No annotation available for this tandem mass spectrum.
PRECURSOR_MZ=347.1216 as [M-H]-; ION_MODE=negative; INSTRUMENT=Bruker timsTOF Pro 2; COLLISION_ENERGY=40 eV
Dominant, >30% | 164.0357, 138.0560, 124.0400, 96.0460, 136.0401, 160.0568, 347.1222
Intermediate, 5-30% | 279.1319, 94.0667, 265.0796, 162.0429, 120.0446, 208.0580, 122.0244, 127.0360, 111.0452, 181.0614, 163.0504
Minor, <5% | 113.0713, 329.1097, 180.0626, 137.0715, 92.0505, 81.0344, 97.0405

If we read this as [M-H]-, the neutral should be 347.1216 + 1.0073 = 348.1289 Da.
84 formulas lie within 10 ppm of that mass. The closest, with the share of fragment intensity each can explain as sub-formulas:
C13H24N4O3S2 -0.3 ppm, 100%
C18H18F2N2O3 +0.9 ppm, 100%
C13H16N8O4 -1.7 ppm, 100%
Tie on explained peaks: C18H18F2N2O3 vs C13H16N8O4. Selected C18H18F2N2O3 at +0.9 ppm, RDBE 10.
Explaining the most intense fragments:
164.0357 C8H6NO3-, loss of C10H11F2N
138.0560 C7H8NO2-, loss of C11H9F2NO
136.0401 C7H6NO2-, loss of C11H11F2NO
124.0400 C6H6NO2-, loss of C12H11F2NO
96.0460 C5H6NO-, loss of C13H11F2NO2
Pieces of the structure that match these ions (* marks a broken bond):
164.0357 *C(=O)Cn1c(C)cc(O)cc1=O
138.0560 *Cn1c(C)cc(O)cc1=O
136.0401 *Cn1c(C)cc(O)cc1=O
124.0400 *n1c(C)cc(O)cc1=O
Output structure Cc1cc(O)cc(=O)n1CC(=O)NC1CCCc2c(F)cc(F)cc21, formula C18H18F2N2O3.
